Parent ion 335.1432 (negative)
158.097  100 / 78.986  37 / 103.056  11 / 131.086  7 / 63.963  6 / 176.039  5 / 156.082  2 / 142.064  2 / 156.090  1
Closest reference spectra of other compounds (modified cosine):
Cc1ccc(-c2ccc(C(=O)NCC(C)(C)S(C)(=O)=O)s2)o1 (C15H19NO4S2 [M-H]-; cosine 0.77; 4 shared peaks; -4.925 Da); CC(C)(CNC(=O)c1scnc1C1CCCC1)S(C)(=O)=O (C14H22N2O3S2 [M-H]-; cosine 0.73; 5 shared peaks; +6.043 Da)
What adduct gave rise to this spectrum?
[M-H]-
MONOISOTOPIC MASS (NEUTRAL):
336.1508
Candidate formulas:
C16H26ClFO4 (+0.3 ppm), C17H24N2O3S (-0.9 ppm), C12H24F4N2O2S (+3.0 ppm), C9H21ClN10O2 (-9.7 ppm); 52 CHNOPSFCl formulas within 10 ppm
What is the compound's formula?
C17H24N2O3S
What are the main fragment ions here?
158.097 C11H12N-, 131.086 C10H11-, 103.056 C8H7-, 78.986 CH3O2S-, 63.963 O2S-
Suggested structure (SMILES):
CC(CCS(C)(=O)=O)NC(=O)N1CCC=C(c2ccccc2)C1
MS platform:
Bruker timsTOF Pro 2
Energy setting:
40 eV
CCS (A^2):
183.8
